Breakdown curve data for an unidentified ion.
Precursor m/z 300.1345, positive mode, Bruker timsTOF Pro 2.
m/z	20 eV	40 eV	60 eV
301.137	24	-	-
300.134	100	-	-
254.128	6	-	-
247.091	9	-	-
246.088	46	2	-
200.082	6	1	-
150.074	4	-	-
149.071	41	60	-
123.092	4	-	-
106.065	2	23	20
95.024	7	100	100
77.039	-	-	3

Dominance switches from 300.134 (C16H18N3O3+) to 95.024 (C4H3N2O+) across the collision energy range.
Adduct: [M+H]+
Fragments: 246.088 C12H12N3O3+, 149.071 C8H9N2O+, 106.065 C7H8N+, 95.024 C4H3N2O+
Formula: C16H17N3O3
Smiles: c1cc(CC(=O)O)ccc1NC(=O)c1cnn(CC2CC2)c1
